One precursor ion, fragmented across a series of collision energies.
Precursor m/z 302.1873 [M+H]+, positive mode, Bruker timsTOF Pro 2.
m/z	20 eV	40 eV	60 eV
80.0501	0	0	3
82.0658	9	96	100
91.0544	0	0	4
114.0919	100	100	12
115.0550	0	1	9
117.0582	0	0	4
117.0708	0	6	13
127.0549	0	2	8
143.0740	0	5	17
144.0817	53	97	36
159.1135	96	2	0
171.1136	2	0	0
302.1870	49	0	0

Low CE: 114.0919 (C6H12NO+) most intense. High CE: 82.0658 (C5H8N+) most intense.
Question: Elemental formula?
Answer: C17H23N3O2
Question: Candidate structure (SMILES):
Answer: COC1CC(C(=O)NCCc2cc3ccccc3[nH]2)N(C)C1
